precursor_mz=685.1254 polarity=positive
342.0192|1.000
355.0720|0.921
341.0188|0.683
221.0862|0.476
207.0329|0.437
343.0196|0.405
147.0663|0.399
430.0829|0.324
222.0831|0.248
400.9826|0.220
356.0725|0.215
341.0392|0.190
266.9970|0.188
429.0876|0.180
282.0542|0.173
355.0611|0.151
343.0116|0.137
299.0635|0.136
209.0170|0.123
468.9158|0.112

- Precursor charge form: [2M+Na]+
- Molecular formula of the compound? C17H14FNO3S
- Any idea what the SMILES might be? O=S(=O)(Cc1cccc(F)c1)Cc1cc(-c2ccccc2)on1
- Name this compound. 3-{[(3-fluorophenyl)methanesulfonyl]methyl}-5-phenyl-1,2-oxazole
- Instrument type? Bruker timsTOF Pro 2
- CE: 40 eV
- CCS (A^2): 238.0
